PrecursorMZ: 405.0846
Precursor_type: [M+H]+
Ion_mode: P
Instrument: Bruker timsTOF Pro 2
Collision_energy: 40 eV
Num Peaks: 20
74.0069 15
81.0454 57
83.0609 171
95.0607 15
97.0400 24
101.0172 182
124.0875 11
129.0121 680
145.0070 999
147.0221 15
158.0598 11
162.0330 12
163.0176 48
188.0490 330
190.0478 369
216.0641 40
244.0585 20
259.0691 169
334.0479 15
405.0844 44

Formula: C15H15F3N4O4S
Precursor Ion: C15H16F3N4O4S+
Fragments: 259.0691 C11H10F3N2O2+, 216.0641 C10H9F3NO+, 190.0478 C8H7F3NO+, 188.0490 C6H10N3O2S+, 145.0070 C4H5N2O2S+, 129.0121 C4H5N2OS+, 101.0172 C3H5N2S+, 83.0609 C4H7N2+
Groups: lactam, sulfonamide, benzene ring, imidazole, trifluoromethyl
Smiles: Cn1cnc(S(=O)(=O)NC2CCN(c3cccc(OC(F)(F)F)c3)C2=O)c1
